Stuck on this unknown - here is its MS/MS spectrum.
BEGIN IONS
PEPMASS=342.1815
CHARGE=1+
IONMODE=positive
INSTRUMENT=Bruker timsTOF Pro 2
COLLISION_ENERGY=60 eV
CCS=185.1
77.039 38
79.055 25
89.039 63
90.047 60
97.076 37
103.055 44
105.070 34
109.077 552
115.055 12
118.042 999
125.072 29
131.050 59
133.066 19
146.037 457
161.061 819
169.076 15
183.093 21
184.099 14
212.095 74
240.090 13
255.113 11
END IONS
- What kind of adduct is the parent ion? [M+H]+
- Write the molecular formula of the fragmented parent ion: C19H24N3O3+
- Which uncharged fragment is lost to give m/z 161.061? C9H15N3O
- Chemical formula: C19H23N3O3
- Can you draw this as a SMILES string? COc1ccc2oc(CNC3CCOC3c3cnn(C)c3C)cc2c1
